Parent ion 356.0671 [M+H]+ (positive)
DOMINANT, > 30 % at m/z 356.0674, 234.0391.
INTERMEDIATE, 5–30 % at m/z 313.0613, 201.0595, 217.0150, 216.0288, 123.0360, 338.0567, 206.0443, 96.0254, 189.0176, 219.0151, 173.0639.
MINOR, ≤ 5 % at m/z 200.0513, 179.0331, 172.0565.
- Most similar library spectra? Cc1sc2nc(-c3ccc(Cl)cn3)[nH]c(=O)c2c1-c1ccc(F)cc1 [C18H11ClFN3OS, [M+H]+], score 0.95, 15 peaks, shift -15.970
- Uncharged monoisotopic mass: 355.0591
- Deduce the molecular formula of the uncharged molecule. C18H11F2N3OS
- Major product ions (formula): 338.0567 C18H10F2N3S+
- Identify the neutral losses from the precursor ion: H2O (water) to 338.0567
- Proposed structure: Cc1sc2nc(-c3ccc(F)cn3)[nH]c(=O)c2c1-c1ccc(F)cc1
- MS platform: Bruker timsTOF Pro 2
- Energy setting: 40 eV
- Collision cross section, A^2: 259.3
